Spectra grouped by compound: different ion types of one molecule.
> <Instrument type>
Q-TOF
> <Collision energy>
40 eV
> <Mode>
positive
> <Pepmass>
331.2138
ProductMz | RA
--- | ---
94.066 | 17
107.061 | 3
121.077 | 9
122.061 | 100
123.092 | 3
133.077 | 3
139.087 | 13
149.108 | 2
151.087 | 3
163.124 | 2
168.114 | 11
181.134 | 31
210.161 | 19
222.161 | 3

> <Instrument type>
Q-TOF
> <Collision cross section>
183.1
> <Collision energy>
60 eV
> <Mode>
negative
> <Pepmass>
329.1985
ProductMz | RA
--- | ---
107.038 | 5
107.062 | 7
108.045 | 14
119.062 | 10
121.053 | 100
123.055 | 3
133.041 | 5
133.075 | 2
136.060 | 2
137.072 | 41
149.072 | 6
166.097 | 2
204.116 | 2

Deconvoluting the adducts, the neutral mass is 330.2065 from 331.2138 as [M+H]+, 330.2058 from 329.1985 as [M-H]-.
Candidate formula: C18H26N4O2. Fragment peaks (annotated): from the [M+H]+ precursor, 210.161 C11H20N3O+; 181.134 C10H17N2O+; 139.087 C7H11N2O+; 122.061 C7H8NO+; 94.066 C6H8N+. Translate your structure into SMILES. Cc1ccc(O)c(CN2CC(CO)C(c3cnn(C(C)C)c3)C2)n1. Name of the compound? 2-{[(3S,4R)-3-(hydroxymethyl)-4-[1-(propan-2-yl)-1H-pyrazol-4-yl]pyrrolidin-1-yl]methyl}-6-methylpyridin-3-ol.
